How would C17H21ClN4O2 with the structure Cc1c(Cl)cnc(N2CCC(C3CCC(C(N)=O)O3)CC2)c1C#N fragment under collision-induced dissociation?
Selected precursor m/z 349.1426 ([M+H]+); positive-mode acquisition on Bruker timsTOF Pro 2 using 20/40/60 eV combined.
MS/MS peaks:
mass: [126.0115,151.0065,152.1078,153.0220,180.0331,194.0486,304.1221,349.1430]
ab: [4,6,5,8,100,4,13,82]
Ion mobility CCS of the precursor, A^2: 173.8
